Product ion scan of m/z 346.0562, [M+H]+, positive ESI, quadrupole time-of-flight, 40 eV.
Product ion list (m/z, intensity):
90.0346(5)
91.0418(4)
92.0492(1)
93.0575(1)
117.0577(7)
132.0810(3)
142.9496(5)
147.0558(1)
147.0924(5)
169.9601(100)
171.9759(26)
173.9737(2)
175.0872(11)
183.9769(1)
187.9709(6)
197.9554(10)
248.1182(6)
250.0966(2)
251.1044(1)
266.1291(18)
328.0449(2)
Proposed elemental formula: C16H16BrN3O. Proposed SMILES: n1c(C)ccc(Br)c1C(=O)Nc1nccc(C)c1C1CC1.
